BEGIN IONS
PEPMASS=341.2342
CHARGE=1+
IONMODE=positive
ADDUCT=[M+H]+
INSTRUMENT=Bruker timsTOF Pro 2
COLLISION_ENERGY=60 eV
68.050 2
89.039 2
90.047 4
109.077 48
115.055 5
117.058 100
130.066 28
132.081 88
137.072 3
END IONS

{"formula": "C20H28N4O", "groups": "amide; pyridine; pyrazole", "smiles": "Cc1n[nH]c(C)c1CC(=O)N(CC(C)C)C1CCCc2cccnc21"}
